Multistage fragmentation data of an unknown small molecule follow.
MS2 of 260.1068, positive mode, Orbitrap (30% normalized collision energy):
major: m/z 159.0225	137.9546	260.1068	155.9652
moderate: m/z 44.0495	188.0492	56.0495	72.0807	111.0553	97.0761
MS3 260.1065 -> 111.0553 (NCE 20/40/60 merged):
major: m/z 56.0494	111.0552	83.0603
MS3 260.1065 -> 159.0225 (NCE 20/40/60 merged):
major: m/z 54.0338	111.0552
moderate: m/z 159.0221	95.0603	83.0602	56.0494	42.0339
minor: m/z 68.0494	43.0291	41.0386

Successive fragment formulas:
C10H18N3O3S+ -(C5H11NO)-> C5H7N2O2S+
Precursor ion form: [M+H]+. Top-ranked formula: C10H17N3O3S. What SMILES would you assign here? CCOC1CN(S(=O)(=O)c2c(C)cnn2C)C1.
